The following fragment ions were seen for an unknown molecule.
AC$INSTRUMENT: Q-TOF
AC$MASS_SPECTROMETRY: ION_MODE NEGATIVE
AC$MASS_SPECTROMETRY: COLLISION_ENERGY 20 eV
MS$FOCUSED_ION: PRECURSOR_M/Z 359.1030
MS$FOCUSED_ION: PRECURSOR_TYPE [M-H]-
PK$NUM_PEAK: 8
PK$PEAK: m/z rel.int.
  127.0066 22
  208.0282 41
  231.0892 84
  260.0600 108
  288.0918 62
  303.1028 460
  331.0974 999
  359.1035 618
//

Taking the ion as [M-H]-, the neutral mass is 359.1030 + 1.0073 = 360.1103 Da.
At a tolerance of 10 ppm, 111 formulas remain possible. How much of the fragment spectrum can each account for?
C13H20N4O6S -0.2 ppm, 100%
C16H17ClN6O2 +0.3 ppm, 100%
C15H17N6O3P +0.8 ppm, 100%
C11H14F2N8O4 -0.9 ppm, 100%
C21H16N2O4 -2.0 ppm, 100%
The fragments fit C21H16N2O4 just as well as C16H17ClN6O2, but the true formula is C16H17ClN6O2 (+0.3 ppm, RDBE 11).
Major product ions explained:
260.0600 C13H11ClN3O-, loss of C3H5N3O
208.0282 C9H7ClN3O-, loss of C7H9N3O
The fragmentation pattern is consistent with O=c1nc(C2CCCCN2Cc2cc(=O)n3cc(Cl)ccc3n2)[nH][nH]1, formula C16H17ClN6O2.
